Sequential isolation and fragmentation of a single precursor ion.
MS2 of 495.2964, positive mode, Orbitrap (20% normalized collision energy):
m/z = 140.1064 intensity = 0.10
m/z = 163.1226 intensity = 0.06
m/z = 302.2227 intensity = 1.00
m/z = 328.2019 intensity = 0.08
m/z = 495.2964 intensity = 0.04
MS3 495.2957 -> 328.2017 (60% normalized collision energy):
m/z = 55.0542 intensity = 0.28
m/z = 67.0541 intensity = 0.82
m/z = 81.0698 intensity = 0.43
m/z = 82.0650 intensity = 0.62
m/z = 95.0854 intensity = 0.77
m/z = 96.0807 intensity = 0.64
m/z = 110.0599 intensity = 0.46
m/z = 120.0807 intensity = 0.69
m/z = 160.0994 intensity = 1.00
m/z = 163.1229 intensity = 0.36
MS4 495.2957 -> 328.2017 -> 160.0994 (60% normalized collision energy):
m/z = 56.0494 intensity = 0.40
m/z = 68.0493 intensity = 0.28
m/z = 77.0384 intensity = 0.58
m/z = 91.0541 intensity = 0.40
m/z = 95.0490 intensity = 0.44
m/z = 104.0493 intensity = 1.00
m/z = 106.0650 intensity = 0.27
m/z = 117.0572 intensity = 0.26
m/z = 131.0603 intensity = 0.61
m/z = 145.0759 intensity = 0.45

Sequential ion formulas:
C28H39N4O4+ -(C9H13NO2)-> C19H26N3O2+ -(C9H14NO2)-> C10H12N2+
ADDUCT: [M+H]+
FORMULA: C28H38N4O4
SMILES: CCOC(=O)c1c(C)[nH]c(C(=O)N2CCC(C(C)C(=O)N3CCN(c4ccccc4)CC3)CC2)c1C
